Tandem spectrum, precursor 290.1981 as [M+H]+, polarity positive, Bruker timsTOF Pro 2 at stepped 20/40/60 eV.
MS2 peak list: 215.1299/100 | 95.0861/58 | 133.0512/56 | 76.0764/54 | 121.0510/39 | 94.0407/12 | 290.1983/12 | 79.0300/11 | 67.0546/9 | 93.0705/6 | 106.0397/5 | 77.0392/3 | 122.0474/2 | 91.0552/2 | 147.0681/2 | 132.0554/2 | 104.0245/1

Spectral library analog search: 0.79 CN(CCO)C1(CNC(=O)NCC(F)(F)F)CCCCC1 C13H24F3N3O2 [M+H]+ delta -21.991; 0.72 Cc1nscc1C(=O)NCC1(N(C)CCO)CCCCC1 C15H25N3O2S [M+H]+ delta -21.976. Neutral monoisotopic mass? 289.1903. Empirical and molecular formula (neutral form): C15H23N5O. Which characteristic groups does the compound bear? alcohol; tertiary amine; nitrile. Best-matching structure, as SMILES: CN(CCO)C1(CNc2nccnc2C#N)CCCCC1.
